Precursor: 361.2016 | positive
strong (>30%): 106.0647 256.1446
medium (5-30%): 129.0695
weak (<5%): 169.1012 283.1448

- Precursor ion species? [M+H]+
- Formula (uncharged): C22H24N4O
- To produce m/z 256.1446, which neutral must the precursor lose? C7H7N
- Give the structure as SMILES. n1c(NC(=O)C2(c3ccccc3C)CCC2)ccn1CCc1ccncc1
- Instrument: Orbitrap ID-X
- CE: NCE 20%
